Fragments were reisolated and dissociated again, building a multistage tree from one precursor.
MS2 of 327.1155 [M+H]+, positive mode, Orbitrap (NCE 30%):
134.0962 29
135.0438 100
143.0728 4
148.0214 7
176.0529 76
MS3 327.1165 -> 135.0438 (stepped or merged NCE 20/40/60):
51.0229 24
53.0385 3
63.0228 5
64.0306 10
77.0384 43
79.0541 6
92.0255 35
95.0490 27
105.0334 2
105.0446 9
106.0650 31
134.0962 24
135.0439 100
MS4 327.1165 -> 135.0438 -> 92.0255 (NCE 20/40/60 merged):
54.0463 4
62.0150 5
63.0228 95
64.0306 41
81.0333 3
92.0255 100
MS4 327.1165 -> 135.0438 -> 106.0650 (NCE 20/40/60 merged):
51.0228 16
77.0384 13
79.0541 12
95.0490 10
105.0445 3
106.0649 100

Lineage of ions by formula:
C18H19N2O2S+ -(C10H12N2S)-> C8H7O2+ -(C2H3O)-> C6H4O+
{"formula": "C18H18N2O2S", "smiles": "COc1ccccc1C(=O)NC(=S)N1CCCc2ccccc21"}
